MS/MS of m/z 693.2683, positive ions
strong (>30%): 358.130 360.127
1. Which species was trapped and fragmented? [2M+Na]+
2. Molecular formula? C17H22ClN3O2
3. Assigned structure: CCC(CNC(=O)c1c(C)nn(C)c1C)Oc1ccccc1Cl
4. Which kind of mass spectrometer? Bruker timsTOF Pro 2
5. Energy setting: 40 eV
6. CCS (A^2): 247.1
